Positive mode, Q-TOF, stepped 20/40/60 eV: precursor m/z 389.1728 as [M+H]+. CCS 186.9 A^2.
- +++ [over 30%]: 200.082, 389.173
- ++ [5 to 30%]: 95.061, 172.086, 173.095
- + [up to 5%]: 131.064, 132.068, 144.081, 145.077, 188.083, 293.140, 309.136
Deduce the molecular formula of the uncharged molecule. C21H20N6O2. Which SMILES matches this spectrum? Cc1cc(C)n(-c2ccc(C(=O)Nc3ccc(Oc4cc(C)[nH]n4)cc3)cn2)n1.
